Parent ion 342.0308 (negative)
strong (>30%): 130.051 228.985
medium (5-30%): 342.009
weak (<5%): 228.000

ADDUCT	[M-H]-
NEUTRAL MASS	343.0378
FORMULA	C15H15Cl2NO4
SMILES	C1COC(C(=O)O)CN1C(=O)C1CC1c1ccc(Cl)cc1Cl
NAME	4-[2-(2,4-dichlorophenyl)cyclopropanecarbonyl]morpholine-2-carboxylic acid
INSTRUMENT	Bruker timsTOF Pro 2
COLLISION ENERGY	40 eV
CCS	188.0
